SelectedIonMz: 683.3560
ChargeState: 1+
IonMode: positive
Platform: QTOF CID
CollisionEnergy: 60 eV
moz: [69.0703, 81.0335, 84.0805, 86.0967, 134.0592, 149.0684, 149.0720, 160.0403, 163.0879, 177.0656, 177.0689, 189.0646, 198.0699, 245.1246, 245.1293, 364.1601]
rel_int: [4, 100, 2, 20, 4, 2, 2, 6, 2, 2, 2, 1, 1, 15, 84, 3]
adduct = [2M+H]+
formula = C19H23N3O3
smiles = O=C(NCc1cccc(C(=O)NCc2ccco2)c1)NCC1CCC1
